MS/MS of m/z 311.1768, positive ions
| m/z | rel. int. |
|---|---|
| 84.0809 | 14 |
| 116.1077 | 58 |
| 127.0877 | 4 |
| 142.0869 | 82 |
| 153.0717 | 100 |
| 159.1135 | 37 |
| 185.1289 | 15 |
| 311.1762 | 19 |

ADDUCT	[M+H]+
CANDIDATE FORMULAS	C16H23FN2O3 (+0.8 ppm), C14H28FO4P (-4.5 ppm), C24H22 (-8.5 ppm); 25 CHNOPSFCl formulas within 10 ppm
FORMULA	C16H23FN2O3
FRAGMENTS	185.1289 C9H17N2O2+; 159.1135 C7H15N2O2+; 153.0717 C9H10FO+; 142.0869 C7H12NO2+; 116.1077 C6H14NO+
DIAGNOSTIC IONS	84.0809 = tetrahydropyridinium (piperidine type)
SMILES	COc1cccc(F)c1C(C)NC(=O)N1CCC(OC)CC1
INSTRUMENT	Bruker timsTOF Pro 2
COLLISION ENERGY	20 eV
CCS	172.3
